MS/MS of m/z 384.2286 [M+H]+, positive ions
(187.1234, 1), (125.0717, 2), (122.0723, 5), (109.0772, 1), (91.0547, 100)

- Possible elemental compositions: C22H29N3O3 (+1.1 ppm), C12H30FN9O2S (-3.6 ppm), C17H29F4N3O2 (+4.5 ppm), C14H34ClN7OS (-5.4 ppm), C15H34N3O6P (+7.3 ppm); 47 CHNOPSFCl formulas within 10 ppm
- What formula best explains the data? C22H29N3O3
- Structure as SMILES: CCOC(=O)C(NC(=O)C1CCCC1)c1c(C)nn(Cc2ccccc2)c1C
- Which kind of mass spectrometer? Bruker timsTOF Pro 2
- Collision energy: 60 eV
- CCS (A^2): 198.6
